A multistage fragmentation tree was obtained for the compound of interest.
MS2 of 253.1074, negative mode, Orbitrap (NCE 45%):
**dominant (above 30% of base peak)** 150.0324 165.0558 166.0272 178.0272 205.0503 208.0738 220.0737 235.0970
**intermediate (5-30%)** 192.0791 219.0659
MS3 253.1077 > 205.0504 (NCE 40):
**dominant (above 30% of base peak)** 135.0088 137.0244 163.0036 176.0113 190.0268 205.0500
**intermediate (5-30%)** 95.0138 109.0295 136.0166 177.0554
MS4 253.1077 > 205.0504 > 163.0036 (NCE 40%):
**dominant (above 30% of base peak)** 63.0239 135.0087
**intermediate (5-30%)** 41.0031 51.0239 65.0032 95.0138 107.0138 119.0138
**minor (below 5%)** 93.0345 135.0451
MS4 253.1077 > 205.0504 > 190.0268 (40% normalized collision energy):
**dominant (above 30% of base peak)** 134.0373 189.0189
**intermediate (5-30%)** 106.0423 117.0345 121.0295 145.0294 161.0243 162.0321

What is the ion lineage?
C13H17O5- -(C2H8O)-> C11H9O4- -(C3H6)-> C8H3O4-
C13H17O5- -(C2H8O)-> C11H9O4- -(CH3)-> C10H6O4-
Precursor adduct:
[M-H]-
MolecularFormula:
C13H18O5
From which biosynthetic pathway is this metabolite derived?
Polyketides > Phloroglucinols
Title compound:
Phomalone
Translate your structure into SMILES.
Oc1cc(OC)c(C(=O)CCC)c(O)c1CCO
Anyone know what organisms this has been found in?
Leptosphaeria etheridgei
